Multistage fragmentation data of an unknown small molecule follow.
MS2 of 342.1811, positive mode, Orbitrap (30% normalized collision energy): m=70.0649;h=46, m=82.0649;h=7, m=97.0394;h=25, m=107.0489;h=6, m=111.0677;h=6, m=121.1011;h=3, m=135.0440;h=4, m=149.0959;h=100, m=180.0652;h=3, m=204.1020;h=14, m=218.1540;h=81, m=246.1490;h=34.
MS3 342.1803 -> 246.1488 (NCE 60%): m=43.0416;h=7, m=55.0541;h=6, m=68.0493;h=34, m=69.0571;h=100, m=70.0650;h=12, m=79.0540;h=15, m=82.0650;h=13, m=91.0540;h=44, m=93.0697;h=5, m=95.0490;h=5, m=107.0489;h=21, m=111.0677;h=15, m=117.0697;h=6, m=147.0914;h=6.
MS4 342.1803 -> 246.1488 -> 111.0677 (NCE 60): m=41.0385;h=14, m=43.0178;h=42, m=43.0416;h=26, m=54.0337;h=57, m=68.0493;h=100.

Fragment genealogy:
C19H24N3O3+ -(C4H4N2O)-> C15H20NO2+ -(C9H11O)-> C6H9NO+
1. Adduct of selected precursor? [M+H]+
2. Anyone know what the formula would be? C19H23N3O3
3. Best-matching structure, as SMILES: C1CC(Oc2ncccn2)CN1C(=O)COc1ccc(C(C)C)cc1
